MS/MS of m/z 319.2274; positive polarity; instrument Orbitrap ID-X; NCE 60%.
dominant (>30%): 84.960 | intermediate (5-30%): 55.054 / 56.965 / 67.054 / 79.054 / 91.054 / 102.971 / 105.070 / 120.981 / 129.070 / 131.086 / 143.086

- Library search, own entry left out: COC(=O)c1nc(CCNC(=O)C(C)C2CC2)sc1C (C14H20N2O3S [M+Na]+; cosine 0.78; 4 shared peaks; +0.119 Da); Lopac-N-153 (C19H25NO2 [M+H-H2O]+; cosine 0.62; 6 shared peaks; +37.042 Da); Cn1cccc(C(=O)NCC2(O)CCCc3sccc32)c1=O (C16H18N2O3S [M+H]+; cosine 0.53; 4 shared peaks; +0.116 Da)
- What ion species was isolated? [M+H-2H2O]+
- Candidate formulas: C16H30F4N4 (+1.7 ppm), C20H34O5 (+1.8 ppm), C14H35N4O4P (+4.7 ppm); 12 CHNOPSFCl formulas within 5 ppm
- Molecular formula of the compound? C20H34O5
- Loss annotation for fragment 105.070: C12H22O3
- What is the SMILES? CCCCCC(O)C=CC1C(O)CC(O)C1CC=CCCCC(=O)O
- Name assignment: (Z)-7-[(1R,3R,5S)-3,5-dihydroxy-2-[(E,3S)-3-hydroxyoct-1-enyl]cyclopentyl]hept-5-enoic acid
- Where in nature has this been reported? Larix sibirica, Homo sapiens, Allium sativum, among others
